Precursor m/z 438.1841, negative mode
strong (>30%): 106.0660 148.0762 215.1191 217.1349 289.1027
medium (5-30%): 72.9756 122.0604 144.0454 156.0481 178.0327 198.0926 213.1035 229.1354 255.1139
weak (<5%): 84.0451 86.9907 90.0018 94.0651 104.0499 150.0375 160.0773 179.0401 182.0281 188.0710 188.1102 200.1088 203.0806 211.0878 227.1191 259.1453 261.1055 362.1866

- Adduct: [M-H]-
- Which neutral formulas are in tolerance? C24H29N3O3S (-3.6 ppm), C19H35ClFN3OS2 (+4.5 ppm), C20H32ClF2NO5 (-5.3 ppm), C25H24F3N3O (+9.6 ppm); 152 CHNOPSFCl formulas within 10 ppm
- Elemental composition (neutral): C24H29N3O3S
- For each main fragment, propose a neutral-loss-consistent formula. 217.1349 C13H17N2O-; 215.1191 C13H15N2O-; 178.0327 C9H8NOS-; 156.0481 C7H10NOS-; 148.0762 C9H10NO-; 144.0454 C9H6NO-; 106.0660 C7H8N-; 72.9756 C2HOS-
- SMILES: C(NC(=O)C1CCN(C(=O)CSCC(=O)Nc2ccc(C)cc2)CC1)c1ccccc1
- Instrument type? Bruker timsTOF Pro 2
- Energy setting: 40 eV
- CCS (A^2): 213.5
